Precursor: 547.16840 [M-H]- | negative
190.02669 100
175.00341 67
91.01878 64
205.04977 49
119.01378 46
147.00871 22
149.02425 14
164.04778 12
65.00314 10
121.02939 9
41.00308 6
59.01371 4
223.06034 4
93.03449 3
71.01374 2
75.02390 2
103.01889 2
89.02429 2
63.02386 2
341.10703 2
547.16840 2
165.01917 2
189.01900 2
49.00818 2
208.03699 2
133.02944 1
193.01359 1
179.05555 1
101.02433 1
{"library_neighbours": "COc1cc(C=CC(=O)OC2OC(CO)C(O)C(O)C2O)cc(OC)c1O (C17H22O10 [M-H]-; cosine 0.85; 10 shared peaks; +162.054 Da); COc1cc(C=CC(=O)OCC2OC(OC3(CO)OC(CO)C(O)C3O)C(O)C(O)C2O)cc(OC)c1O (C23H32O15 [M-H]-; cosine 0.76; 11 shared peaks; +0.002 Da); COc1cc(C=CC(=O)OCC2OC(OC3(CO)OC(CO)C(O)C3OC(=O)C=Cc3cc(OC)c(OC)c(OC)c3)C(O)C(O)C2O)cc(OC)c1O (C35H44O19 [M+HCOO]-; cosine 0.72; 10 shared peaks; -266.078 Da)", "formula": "C23H32O15", "fragments": "205.04977 C11H9O4-; 190.02669 C10H6O4-; 164.04778 C9H8O3-; 121.02939 C7H5O2-; 119.01378 C7H3O2-; 91.01878 C6H3O-; 65.00314 C4HO-; 41.00308 C2HO-", "diagnostic_ions": "59.01371 = acetate or sugar cross-ring ion", "rdbe": "8", "class": "Phenylpropanoids and polyketides > Cinnamic acids and derivatives > Hydroxycinnamic acids and derivatives", "name": "Sibiricose A6", "smiles": "COc1cc(C=CC(=O)OC2C(O)C(CO)OC2(CO)OC2OC(CO)C(O)C(O)C2O)cc(OC)c1O", "reported_from": "Polygala tenuifolia, Polygala sibirica, Asemeia floribunda, among others", "instrument": "Orbitrap ID-X, MSn scans merged into one pseudo-MS2", "collision_energy": "NCE 20/30/40/60 merged"}
